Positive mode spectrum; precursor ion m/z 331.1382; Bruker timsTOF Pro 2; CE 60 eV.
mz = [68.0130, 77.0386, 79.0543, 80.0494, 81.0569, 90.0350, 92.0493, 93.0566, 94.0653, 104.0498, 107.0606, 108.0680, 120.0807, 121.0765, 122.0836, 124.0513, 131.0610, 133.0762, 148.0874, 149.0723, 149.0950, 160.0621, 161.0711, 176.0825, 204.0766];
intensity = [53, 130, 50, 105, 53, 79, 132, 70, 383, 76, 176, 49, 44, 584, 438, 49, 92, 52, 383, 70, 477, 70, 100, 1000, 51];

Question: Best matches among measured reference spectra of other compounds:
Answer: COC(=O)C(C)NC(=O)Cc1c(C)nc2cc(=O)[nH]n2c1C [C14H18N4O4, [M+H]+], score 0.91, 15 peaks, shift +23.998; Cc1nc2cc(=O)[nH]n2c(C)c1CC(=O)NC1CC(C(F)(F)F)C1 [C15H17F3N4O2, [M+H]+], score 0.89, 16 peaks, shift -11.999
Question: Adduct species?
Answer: [M+H]+
Question: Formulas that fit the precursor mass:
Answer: C14H17F3N4O2 (+1.7 ppm), C11H18F4N4O3 (-1.8 ppm), C13H27FO4S2 (-7.7 ppm); 58 CHNOPSFCl formulas within 10 ppm
Question: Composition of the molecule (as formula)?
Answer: C14H17F3N4O2
Question: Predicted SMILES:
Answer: Cc1nc2cc(=O)[nH]n2c(C)c1CC(=O)N(C)CCC(F)(F)F
Question: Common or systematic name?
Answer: 2-{5,7-dimethyl-2-oxo-1H,2H-pyrazolo[1,5-a]pyrimidin-6-yl}-N-methyl-N-(3,3,3-trifluoropropyl)acetamide
